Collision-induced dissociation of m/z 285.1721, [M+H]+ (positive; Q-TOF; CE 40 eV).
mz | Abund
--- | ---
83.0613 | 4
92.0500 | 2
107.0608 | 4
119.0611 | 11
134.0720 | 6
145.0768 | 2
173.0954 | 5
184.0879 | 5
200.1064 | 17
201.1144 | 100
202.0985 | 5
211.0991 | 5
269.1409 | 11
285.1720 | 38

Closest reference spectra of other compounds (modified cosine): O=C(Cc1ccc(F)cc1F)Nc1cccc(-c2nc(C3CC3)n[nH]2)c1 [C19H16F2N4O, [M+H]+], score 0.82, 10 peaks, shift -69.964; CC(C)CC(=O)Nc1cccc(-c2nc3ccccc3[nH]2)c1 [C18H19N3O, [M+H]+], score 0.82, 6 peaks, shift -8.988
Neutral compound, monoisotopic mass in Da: 284.1637
Candidate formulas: C14H25N2O2P (-1.9 ppm), C15H25ClN2O (-2.5 ppm), C16H20N4O (+3.9 ppm); 16 CHNOPSFCl formulas within 10 ppm
Write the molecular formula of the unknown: C16H20N4O
Annotated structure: CC(C)(C)C(=O)Nc1cccc(-c2nc(C3CC3)n[nH]2)c1
